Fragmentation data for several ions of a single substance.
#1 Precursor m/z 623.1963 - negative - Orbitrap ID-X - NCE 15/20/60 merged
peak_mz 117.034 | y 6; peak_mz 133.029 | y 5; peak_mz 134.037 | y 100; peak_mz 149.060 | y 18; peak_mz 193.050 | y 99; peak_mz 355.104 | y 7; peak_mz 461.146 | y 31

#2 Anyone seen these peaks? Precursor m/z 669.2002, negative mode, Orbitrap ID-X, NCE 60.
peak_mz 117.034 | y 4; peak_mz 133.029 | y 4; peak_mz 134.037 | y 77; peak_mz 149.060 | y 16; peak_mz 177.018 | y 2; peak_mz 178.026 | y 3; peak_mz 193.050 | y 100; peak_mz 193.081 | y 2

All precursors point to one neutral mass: 624.2036 from 623.1963 as [M-H]-, 624.2020 from 669.2002 as [M+HCOO]-.
Question: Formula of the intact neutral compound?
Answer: C29H36O15
Question: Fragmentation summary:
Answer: from the [M-H]- precursor, 193.050 C10H9O4-, 149.060 C9H9O2-, 134.037 C8H6O2-, 133.029 C8H5O2-, 117.034 C8H5O-
Question: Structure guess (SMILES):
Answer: COc1cc(C=CC(=O)OCc2ccc(OC3OC(CO)C(O)C(O)C3O)cc2)ccc1OC1OC(CO)C(O)C(O)C1O
Question: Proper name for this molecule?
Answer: Bletilloside A
